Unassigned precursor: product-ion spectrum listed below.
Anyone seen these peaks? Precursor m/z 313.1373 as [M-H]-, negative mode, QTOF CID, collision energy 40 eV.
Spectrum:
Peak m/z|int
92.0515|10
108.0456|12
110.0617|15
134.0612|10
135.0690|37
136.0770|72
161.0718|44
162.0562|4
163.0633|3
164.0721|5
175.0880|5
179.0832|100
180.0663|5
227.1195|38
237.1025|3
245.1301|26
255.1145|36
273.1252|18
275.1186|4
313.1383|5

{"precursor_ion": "C15H19F2N2O3-", "fragments": "245.1301 C14H17N2O2-, 227.1195 C14H15N2O-, 161.0718 C9H9N2O-, 136.0770 C8H10NO-, 135.0690 C8H9NO-", "formula": "C15H20F2N2O3", "groups": "amide; alcohol; pyridine; piperidine", "smiles": "CCc1nc(O)c(C(=O)N2CCC(O)(C(F)F)CC2)cc1C", "name": "3-[4-(difluoromethyl)-4-hydroxypiperidine-1-carbonyl]-6-ethyl-5-methylpyridin-2-ol"}
